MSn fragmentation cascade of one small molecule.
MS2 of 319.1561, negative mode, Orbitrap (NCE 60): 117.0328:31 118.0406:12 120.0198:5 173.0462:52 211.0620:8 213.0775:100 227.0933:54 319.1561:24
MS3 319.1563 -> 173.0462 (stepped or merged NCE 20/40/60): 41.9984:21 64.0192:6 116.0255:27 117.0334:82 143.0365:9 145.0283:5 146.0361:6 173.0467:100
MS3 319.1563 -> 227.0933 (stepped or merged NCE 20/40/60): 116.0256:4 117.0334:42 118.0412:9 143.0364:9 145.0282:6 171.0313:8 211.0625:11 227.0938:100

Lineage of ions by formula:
C19H19N4O- -(C11H14)-> C8H5N4O-
C19H19N4O- -(C7H8)-> C12H11N4O-
{"adduct": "[M-H]-", "formula": "C19H20N4O", "smiles": "CC1CN(C(=O)c2cnc3nc[nH]c3c2)CCC1c1ccccc1"}
